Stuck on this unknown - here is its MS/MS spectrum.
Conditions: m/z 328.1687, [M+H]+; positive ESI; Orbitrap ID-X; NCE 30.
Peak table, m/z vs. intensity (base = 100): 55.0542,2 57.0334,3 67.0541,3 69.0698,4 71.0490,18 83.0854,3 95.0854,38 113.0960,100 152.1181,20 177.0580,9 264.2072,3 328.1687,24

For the [M+H]+ case the neutral comes to 328.1687 - 1.0073 = 327.1614 Da.
Accurate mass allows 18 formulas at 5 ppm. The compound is C15H25N3O3S (-0.7 ppm, 5 rings plus double bonds).
Assigned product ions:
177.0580 C7H13O3S+, loss of C8H13N3
152.1181 C8H14N3+, loss of C7H12O3S
113.0960 C7H13O+, loss of C8H13N3O2S
95.0854 C7H11+, loss of C8H15N3O3S
71.0490 C4H7O+, loss of C11H19N3O2S
69.0698 C5H9+, loss of C10H17N3O3S
67.0541 C5H7+, loss of C10H19N3O3S
Our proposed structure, O=S(=O)(CCC1CCCOC1)N1CCCC(c2ccn[nH]2)C1, matches the formula C15H25N3O3S.
No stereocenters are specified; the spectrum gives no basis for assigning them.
